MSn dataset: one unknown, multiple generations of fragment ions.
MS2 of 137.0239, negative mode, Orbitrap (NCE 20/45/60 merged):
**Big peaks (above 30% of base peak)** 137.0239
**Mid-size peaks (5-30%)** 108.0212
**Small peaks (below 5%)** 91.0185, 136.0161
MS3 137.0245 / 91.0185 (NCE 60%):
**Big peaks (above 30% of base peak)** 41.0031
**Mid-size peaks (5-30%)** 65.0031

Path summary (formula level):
C7H5O3-, minus CH2O2 gives C6H3O-
{"adduct": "[M-H]-", "formula": "C7H6O3", "class": "Organooxygen compounds / Carbonyl compounds", "name": "3,4-Dihydroxybenzaldehyde", "smiles": "O=Cc1ccc(O)c(O)c1", "reported_from": "Salvia miltiorrhiza, Phellinus linteus, Actaea racemosa, Vitis vinifera, among others"}
